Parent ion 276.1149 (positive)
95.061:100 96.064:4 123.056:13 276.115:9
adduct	[M+H]+
candidate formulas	C14H14FN3O2 (+2.2 ppm), C12H19FNO3P (-3.8 ppm), C9H20F2NO4P (-7.9 ppm); 22 CHNOPSFCl formulas within 10 ppm
formula	C14H14FN3O2
groups	amide; benzene ring; pyrazole; aryl fluoride
smiles	Cn1ccc(CC(=O)N2CCOc3ccc(F)cc32)n1
instrument	Bruker timsTOF Pro 2
collision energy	20/40/60 eV combined
ccs	162.4
